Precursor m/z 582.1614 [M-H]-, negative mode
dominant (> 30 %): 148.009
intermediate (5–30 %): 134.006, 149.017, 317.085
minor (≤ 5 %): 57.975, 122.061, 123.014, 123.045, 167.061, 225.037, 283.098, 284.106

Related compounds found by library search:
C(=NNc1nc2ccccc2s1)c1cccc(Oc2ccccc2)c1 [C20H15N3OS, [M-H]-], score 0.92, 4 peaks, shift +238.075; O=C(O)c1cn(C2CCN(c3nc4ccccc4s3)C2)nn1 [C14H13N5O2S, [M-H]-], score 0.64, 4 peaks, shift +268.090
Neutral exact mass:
583.1712
Formula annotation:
C31H29N5O3S2
Formula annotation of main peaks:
149.017 C7H5N2S-; 148.009 C7H4N2S-; 134.006 C7H4NS-; 122.061 C7H8NO-
Q: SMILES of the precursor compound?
c1(CCCOc2ccc(CN)cc2)sc(-c2ccc3c(c2)C(=NNc2nc4ccccc4s2)CCC3)nc1C(=O)O
Which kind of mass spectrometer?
Orbitrap ID-X
Which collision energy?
NCE 60%
